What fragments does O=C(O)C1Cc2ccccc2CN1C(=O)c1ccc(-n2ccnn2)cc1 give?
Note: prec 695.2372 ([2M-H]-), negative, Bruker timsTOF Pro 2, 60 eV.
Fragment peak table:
S (over 30%): m/z 144.0551 [C8H6N3-], 303.1254 [C18H15N4O-]
M (5 to 30%): m/z 116.0506 [C8H6N-], 130.0661 [C9H8N-], 158.0614 [C10H8NO-], 273.1043, 275.1205
W (up to 5%): m/z 141.0456, 230.0982, 247.1229, 257.1078, 271.0883, 301.1095 [C18H13N4O-], 347.1147 [C19H15N4O3-]
CCS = 254.9
